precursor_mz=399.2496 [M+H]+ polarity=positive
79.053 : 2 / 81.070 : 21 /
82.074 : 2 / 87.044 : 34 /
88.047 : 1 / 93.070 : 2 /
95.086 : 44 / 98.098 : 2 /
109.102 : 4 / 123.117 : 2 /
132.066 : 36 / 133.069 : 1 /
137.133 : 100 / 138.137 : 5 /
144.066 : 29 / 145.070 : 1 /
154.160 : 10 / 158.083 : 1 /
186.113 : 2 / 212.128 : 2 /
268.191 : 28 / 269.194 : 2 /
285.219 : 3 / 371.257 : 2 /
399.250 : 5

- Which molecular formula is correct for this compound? C20H34N2O6
- Compound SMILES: CC1(C)CC(NC(=O)C2COCCO2)CC(C)(CNC(=O)C2COCCO2)C1
- Instrument: Bruker timsTOF Pro 2
- CE: 40 eV
- Collision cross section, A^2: 196.3
